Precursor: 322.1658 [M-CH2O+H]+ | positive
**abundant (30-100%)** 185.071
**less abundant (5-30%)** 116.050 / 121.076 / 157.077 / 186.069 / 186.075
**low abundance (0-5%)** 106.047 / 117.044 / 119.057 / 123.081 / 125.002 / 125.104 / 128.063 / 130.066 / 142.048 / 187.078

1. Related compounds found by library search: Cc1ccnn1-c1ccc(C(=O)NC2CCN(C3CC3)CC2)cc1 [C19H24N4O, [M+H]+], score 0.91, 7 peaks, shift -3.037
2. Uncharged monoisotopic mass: 351.1695
3. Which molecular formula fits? C19H21N5O2
4. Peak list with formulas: 186.069 C10H8N3O+; 185.071 C11H9N2O+; 157.077 C10H9N2+; 121.076 C7H9N2+; 116.050 C8H6N+
5. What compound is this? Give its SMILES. COC1CC(c2ncc[nH]2)N(C(=O)c2ccc(-n3ccc(C)n3)cc2)C1
6. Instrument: Bruker timsTOF Pro 2
7. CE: 40 eV
8. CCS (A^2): 184.4
